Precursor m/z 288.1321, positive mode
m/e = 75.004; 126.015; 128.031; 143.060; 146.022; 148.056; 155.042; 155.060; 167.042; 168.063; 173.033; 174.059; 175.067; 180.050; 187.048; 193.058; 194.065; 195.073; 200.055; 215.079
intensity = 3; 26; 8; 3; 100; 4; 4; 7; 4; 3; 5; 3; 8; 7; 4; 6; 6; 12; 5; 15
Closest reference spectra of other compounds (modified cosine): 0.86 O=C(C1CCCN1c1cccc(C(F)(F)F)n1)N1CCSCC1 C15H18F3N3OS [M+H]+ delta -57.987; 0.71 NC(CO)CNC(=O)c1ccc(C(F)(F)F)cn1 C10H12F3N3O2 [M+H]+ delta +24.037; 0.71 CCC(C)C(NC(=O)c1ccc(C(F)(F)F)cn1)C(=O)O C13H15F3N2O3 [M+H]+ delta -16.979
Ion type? [M+H]+
Candidate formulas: C13H16F3N3O (+1.0 ppm), C11H13N9O (+1.8 ppm), C15H17N3O3 (-7.6 ppm); 24 CHNOPSFCl formulas within 10 ppm
Composition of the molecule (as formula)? C13H16F3N3O
Fragment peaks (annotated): 215.079 C10H10F3N2+; 195.073 C10H9F2N2+; 194.065 C10H8F2N2+; 175.067 C10H8FN2+; 155.060 C10H7N2+; 146.022 C6H3F3N+; 128.031 C6H4F2N+; 126.015 C6H2F2N+
Resolved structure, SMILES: CN(C)C(=O)C1CCCN1c1cccc(C(F)(F)F)n1
Identity: N,N-dimethyl-1-[6-(trifluoromethyl)pyridin-2-yl]pyrrolidine-2-carboxamide
Instrument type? Bruker timsTOF Pro 2
CE: 60 eV
CCS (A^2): 154.9
